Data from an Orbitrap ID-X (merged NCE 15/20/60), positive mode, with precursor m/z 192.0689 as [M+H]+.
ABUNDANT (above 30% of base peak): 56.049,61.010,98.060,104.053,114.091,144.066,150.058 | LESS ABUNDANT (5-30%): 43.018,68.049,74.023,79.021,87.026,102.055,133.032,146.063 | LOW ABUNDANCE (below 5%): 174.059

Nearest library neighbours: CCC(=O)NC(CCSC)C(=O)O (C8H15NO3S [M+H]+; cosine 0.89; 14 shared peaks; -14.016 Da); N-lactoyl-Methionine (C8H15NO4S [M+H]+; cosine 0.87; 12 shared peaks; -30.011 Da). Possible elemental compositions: C7H13NO3S (0.0 ppm), C5H7F2N5O (-1.3 ppm), C8H6FN5 (+4.7 ppm), C7H11ClFN3 (-4.9 ppm). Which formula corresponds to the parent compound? C7H13NO3S. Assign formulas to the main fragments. 150.058 C5H12NO2S+, 144.066 C6H10NO3+, 104.053 C4H10NS+, 61.010 C2H5S+, 56.049 C3H6N+. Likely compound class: Amino acids, peptides, and analogues. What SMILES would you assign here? CSCCC(NC(C)=O)C(=O)O. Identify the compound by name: N-Acetyl-L-methionine.
